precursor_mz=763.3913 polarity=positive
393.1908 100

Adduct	[2M+Na]+
Neutral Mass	370.2005
Formula	C20H26N4O3
Rdbe	10
Instrument	Bruker timsTOF Pro 2
Collision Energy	60 eV
Ccs	273.1
